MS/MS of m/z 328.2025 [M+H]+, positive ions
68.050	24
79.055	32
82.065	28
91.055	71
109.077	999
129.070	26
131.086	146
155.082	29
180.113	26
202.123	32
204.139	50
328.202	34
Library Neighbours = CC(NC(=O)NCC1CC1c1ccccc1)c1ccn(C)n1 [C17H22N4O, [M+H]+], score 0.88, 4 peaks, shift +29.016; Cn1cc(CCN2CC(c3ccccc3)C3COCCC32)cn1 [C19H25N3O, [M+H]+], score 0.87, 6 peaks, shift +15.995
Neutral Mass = 327.1947
Candidate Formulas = C19H25N3O2 (+1.7 ppm), C16H26FN3O3 (-1.8 ppm), C13H27F2N3O4 (-5.3 ppm), C11H30ClN7S (-6.0 ppm), C14H23F2N7 (-9.4 ppm); 27 CHNOPSFCl formulas within 10 ppm
Formula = C19H25N3O2
Diagnostic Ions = 91.055 = benzyl/tropylium
Smiles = c1cccc(CCC2CN(C(=O)Cn3nc(C)cc3C)CCO2)c1
Instrument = Bruker timsTOF Pro 2
Collision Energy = 40 eV
Ccs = 178.8
